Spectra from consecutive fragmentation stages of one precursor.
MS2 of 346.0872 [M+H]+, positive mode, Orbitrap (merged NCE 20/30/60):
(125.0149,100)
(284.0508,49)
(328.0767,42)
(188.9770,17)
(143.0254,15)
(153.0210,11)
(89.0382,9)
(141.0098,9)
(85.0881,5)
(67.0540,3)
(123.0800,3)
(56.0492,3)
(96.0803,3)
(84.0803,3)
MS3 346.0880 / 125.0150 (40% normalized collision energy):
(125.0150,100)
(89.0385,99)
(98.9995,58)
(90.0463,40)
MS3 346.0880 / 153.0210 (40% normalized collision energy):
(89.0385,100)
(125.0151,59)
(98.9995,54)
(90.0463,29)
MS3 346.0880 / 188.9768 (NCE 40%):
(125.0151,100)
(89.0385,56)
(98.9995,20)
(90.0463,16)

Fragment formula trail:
C15H21ClNO4S+, minus C8H15NO4S gives C7H6Cl+
C15H21ClNO4S+, minus C8H15NO2 gives C7H6ClO2S+
Proposed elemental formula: C15H20ClNO4S
2D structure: Cc1ccc(Cl)cc1S(=O)(=O)N1CCCC(CCC(=O)O)C1
